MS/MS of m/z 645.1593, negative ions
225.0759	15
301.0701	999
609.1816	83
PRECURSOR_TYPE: [M+Cl]-
Neutral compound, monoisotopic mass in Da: 610.1898
Composition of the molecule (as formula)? C28H34O15
Main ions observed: 609.1816 C28H33O15-
So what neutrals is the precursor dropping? ClH (hydrogen chloride) to 609.1816
Origin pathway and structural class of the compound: Shikimates and Phenylpropanoids / Flavonoids
What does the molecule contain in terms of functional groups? ketone; phenol; alcohol; methoxy; glycoside; benzene ring
Suggested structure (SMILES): COc1ccc(C2CC(=O)c3c(O)cc(OC4OC(COC5OC(C)C(O)C(O)C5O)C(O)C(O)C4O)cc3O2)cc1O
Name: hesperidin
Primary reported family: Rutaceae
Instrument: Orbitrap ID-X
Collision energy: 20% (normalized)
